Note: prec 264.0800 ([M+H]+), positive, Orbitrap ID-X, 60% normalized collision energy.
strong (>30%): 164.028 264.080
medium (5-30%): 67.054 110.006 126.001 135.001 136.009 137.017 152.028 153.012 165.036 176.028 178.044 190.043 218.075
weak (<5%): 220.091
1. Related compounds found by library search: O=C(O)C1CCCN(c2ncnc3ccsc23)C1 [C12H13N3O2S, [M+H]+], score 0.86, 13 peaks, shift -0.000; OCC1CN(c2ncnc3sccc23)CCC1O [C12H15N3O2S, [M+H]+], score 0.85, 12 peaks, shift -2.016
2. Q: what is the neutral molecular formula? C12H13N3O2S
3. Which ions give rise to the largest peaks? 218.075 C11H12N3S+; 190.043 C9H8N3S+; 165.036 C7H7N3S+; 164.028 C7H6N3S+; 152.028 C6H6N3S+; 137.017 C6H5N2S+; 136.009 C6H4N2S+; 67.054 C5H7+
4. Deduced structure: O=C(O)C1CCCN(c2ncnc3sccc23)C1
